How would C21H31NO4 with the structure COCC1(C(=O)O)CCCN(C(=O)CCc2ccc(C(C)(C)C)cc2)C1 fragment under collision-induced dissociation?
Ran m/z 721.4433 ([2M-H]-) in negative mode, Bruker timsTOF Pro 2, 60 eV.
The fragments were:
172.096 Th, 73
187.113 Th, 29
282.186 Th, 11
284.189 Th, 18
284.203 Th, 72
316.230 Th, 36
360.217 Th, 100
